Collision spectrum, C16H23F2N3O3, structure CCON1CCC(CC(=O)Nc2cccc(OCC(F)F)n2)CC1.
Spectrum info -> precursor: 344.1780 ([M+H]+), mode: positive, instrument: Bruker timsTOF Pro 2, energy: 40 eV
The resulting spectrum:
strong (>30%): 82.0658 [C5H8N+] 108.0814 175.0683 [C7H9F2N2O+]
medium (5-30%): 80.0501 123.0557 [C6H7N2O+] 126.0919 [C7H12NO+] 174.0612 [C7H8F2N2O+] 201.0841 [C9H11F2N2O+]
CCS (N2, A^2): 181.7
